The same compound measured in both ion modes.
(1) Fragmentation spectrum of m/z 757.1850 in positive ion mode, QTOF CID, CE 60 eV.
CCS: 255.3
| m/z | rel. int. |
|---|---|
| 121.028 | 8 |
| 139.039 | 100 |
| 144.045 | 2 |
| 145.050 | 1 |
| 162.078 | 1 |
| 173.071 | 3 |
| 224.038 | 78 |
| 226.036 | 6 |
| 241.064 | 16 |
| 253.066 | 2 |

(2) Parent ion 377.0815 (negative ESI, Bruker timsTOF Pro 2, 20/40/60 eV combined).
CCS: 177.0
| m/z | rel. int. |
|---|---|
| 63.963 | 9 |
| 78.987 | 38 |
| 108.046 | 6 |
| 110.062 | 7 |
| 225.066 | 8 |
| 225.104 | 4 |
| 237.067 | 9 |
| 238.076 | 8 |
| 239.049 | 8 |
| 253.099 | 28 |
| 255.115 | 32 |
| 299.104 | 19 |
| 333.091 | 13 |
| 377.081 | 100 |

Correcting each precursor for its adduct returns 378.0889 from 757.1850 as [2M+H]+; 378.0888 from 377.0815 as [M-H]-.
1. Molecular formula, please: C17H18N2O6S
2. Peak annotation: from the [M-H]- precursor, 333.091 C16H17N2O4S-, 299.104 C16H15N2O4-, 255.115 C15H15N2O2-, 253.099 C15H13N2O2-, 78.987 CH3O2S-
3. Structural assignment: N(Cc1cc(C(=O)O)c(C)o1)C(=O)c1ccc2c(c1)CCN2S(C)(=O)=O
